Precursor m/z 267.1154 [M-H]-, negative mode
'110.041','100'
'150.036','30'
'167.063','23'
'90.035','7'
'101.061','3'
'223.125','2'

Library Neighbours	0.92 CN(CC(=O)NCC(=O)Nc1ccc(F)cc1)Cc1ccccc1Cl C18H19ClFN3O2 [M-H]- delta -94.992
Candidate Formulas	C14H21O3P (-0.6 ppm), C13H17FN2O3 (+1.3 ppm), C13H20ClF3 (+7.9 ppm), C8H20N4O4S (+8.0 ppm); 20 CHNOPSFCl formulas within 10 ppm
Formula	C13H17FN2O3
Smiles	CCCC(NCC(=O)Nc1cccc(F)c1)C(=O)O
Name	2-({[(3-fluorophenyl)carbamoyl]methyl}amino)pentanoic acid
Instrument	Bruker timsTOF Pro 2
Collision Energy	40 eV
Ccs	161.2
